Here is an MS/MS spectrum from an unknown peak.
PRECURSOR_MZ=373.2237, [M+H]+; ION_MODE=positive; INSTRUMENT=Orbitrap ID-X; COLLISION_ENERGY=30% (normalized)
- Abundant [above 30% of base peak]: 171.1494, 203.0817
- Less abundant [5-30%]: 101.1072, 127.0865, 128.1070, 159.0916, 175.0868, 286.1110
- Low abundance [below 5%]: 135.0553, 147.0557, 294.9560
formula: C20H28N4O3
smiles: CC(C)C(=O)N1CCCN(C(=O)Nc2ccccc2N2CCCC2=O)CC1
